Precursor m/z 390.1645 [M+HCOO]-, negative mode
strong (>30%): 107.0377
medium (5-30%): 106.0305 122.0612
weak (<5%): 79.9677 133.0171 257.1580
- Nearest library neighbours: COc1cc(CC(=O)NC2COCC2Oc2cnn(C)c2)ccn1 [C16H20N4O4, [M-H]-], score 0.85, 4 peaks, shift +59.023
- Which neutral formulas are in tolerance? C16H22F3N3O2 (-0.3 ppm), C11H28FN5O2S2 (-1.6 ppm), C9H22F3N9S (-2.3 ppm), C12H24N7O3P (-4.4 ppm), C22H20FN3 (+6.3 ppm); 44 CHNOPSFCl formulas within 10 ppm
- Top-ranked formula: C16H22F3N3O2
- Molecular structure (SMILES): COc1ccc(CC(=O)NCC2CCCN(CC(F)(F)F)C2)nc1
- Which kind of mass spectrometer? Bruker timsTOF Pro 2
- Which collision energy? 60 eV
- CCS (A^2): 189.2
